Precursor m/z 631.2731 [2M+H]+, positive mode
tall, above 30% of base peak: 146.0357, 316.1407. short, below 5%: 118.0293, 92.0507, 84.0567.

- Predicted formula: C15H17N5O3
- Give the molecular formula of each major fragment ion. 316.1407 C15H18N5O3+; 146.0357 C7H4N3O+
- Output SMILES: CCCN(C(=O)c1ccc2[nH]nnc2c1)C1CC(=O)N(C)C1=O
- MS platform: Bruker timsTOF Pro 2
- Collision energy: 40 eV
- Collision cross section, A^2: 244.6
